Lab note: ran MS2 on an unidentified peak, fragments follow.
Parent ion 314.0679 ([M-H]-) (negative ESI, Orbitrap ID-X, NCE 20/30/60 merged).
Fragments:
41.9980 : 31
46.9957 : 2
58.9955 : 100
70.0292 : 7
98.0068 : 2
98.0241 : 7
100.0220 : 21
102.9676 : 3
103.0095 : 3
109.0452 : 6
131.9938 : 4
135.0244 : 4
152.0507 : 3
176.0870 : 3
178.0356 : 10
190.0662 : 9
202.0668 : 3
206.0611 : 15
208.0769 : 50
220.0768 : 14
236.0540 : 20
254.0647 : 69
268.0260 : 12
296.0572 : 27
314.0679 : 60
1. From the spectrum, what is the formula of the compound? C14H18FNO2S2
2. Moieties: amide, alcohol, thioether, benzene ring, aryl fluoride
3. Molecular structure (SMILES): O=C(Cc1ccc(F)cc1)NCC1(O)CSCCSC1
